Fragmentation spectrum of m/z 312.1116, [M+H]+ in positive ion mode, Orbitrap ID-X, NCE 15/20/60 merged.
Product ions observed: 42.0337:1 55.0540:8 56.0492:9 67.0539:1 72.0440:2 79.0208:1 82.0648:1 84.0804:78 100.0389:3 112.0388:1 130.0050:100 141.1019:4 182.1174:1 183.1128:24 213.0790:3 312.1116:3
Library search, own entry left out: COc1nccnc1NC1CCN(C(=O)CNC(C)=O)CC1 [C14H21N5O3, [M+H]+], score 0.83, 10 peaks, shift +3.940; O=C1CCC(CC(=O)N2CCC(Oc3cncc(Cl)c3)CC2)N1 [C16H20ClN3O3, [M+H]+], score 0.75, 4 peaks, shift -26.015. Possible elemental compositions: C14H18ClN3O3 (+2.1 ppm), C13H18N3O4P (+2.7 ppm), C9H19Cl2N7O (+4.9 ppm); 19 CHNOPSFCl formulas within 5 ppm. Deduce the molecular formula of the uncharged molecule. C14H18ClN3O3. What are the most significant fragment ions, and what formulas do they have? 183.1128 C9H15N2O2+; 130.0050 C5H5ClNO+; 84.0804 C5H10N+. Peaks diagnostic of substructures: 84.0804 = tetrahydropyridinium (piperidine type). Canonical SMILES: C1CC(Oc2ccncc2Cl)CCN1C(=O)CNC(C)=O.
